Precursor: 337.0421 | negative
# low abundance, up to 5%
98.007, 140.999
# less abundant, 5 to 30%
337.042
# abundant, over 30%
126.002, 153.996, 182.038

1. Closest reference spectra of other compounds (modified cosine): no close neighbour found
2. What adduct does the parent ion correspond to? [M-H]-
3. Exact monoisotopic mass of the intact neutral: 338.0492
4. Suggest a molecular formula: C15H15ClN2O3S
5. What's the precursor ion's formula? C15H14ClN2O3S-
6. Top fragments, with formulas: 182.038 C9H9ClNO-, 153.996 C6H4NO2S-, 126.002 C5H4NOS-
7. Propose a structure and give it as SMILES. Cc1csc(=O)n1CC(=O)N1CC(C)Oc2c(Cl)cccc21
8. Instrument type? Bruker timsTOF Pro 2
9. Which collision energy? 20 eV
10. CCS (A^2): 177.0
